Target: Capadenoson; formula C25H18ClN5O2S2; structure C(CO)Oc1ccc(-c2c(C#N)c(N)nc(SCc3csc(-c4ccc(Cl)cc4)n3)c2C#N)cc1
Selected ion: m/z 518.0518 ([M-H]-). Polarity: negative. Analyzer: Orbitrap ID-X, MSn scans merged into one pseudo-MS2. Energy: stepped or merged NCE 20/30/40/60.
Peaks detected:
179.0487; 0.14 | 207.0435; 0.23 | 234.0541; 0.51 | 266.0261; 0.21 | 279.0877; 0.44 [C15H11N4O2-] | 484.0623; 0.29 | 491.0389; 0.11 [C24H16ClN4O2S2-] | 518.0499; 1.00 [C25H17ClN5O2S2-]
